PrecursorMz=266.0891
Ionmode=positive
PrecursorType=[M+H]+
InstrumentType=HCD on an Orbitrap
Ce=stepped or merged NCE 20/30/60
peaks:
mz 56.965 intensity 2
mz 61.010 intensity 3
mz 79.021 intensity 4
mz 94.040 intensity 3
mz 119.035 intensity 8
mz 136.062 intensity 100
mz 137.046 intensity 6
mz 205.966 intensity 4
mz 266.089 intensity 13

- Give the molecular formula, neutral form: C10H11N5O4
- In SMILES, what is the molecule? Nc1ncnc2c1ncn2C(C=O)OC(C=O)CO
- Chemical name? Adenosine dialdehyde
